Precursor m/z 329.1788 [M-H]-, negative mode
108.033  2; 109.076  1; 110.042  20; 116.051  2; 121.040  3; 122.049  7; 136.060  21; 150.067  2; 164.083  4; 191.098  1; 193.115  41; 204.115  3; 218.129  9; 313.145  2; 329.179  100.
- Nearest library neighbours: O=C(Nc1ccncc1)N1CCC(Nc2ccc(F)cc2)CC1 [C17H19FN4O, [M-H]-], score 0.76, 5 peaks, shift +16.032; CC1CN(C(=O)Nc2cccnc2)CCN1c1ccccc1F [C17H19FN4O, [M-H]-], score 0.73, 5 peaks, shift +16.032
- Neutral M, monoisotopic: 330.1856
- Candidate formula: C18H23FN4O
- Write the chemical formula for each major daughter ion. 218.129 C12H16N3O-, 204.115 C11H14N3O-, 193.115 C11H14FN2-, 164.083 C8H10N3O-, 122.049 C6H6N2O-, 110.042 C6H5FN-
- Degree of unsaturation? 9
- Deduced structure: CC(C)c1[nH]ncc1C(=O)N1CCC(Nc2ccccc2F)CC1
- Which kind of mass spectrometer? Bruker timsTOF Pro 2
- Which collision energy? 40 eV
- CCS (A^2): 190.3
